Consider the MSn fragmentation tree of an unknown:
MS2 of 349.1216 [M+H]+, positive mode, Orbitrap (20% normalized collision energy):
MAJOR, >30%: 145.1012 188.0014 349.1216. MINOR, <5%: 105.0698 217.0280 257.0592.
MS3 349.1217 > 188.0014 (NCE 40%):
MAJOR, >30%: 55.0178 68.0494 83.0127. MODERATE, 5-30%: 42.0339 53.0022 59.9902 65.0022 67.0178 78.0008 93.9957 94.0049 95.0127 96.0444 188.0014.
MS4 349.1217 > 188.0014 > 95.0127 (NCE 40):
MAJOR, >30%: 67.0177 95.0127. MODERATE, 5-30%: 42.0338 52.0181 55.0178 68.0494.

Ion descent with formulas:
C17H21N2O4S+ -(C11H15N)-> C6H6NO4S+ -(CH3NO2S)-> C5H3O2+
1. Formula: C17H20N2O4S
2. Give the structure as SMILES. c1ccc(C2CCN(C(=O)c3coc(S(=O)(=O)NC)c3)C2)c(C)c1
3. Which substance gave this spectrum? N-methyl-4-[3-(2-methylphenyl)pyrrolidine-1-carbonyl]furan-2-sulfonamide
